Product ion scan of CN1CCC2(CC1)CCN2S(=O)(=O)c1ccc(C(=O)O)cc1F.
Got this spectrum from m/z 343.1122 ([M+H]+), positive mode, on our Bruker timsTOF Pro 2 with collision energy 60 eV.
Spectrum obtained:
79.0553: 7 / 82.0656: 8 "C5H8N+" / 83.0299: 100 / 94.0654: 9 "C6H8N+" / 96.0812: 11 "C6H10N+" / 108.0812: 6 "C7H10N+" / 111.0249: 6 "C6H4FO+" / 122.0972: 17 / 127.0190: 13 / 139.0197: 37 "C7H4FO2+" / 155.0148: 8 / 202.9809: 17 "C7H4FO4S+"
